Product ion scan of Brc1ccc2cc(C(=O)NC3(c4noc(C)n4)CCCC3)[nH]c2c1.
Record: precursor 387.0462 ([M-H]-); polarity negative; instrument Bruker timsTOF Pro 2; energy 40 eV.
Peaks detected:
68.002 8 C2N2O-
78.919 4 Br-
83.025 100 C3H3N2O-
148.088 17 C8H10N3-
193.963 24 C8H5BrN-
251.978 5
303.013 8 C14H12BrN2O-
327.025 64 C15H12BrN4-
